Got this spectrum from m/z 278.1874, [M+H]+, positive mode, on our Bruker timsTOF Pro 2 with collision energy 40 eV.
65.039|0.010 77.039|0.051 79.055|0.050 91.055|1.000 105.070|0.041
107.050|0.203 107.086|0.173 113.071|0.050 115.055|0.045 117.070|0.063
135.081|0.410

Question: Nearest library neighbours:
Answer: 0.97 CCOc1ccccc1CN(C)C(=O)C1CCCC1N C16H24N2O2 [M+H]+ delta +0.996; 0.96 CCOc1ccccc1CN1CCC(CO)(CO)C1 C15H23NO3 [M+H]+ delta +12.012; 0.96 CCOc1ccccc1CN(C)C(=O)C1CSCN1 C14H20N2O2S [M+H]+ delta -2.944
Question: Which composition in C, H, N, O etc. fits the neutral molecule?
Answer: C15H23N3O2
Question: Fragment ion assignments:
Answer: 135.081 C9H11O+, 117.070 C9H9+, 107.086 C8H11+, 107.050 C7H7O+, 91.055 C7H7+
Question: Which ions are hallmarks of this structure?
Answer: 91.055 = benzyl/tropylium, 77.039 = phenyl
Question: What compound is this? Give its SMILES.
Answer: CCOc1ccccc1CN(C)CCN1CCNC1=O
Question: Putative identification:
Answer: 1-(2-{[(2-ethoxyphenyl)methyl](methyl)amino}ethyl)imidazolidin-2-one
